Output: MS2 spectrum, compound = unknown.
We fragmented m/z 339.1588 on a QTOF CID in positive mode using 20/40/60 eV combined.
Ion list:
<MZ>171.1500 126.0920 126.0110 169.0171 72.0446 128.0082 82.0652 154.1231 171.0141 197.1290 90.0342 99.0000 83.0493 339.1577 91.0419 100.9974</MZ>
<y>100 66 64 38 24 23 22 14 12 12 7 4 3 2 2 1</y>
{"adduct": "[M+H]+", "formula": "C16H23ClN4O2", "smiles": "CN(C)C(=O)CC1CCN(C(=O)NCc2ccc(Cl)cn2)CC1", "name": "N-[(5-chloropyridin-2-yl)methyl]-4-[(dimethylcarbamoyl)methyl]piperidine-1-carboxamide"}
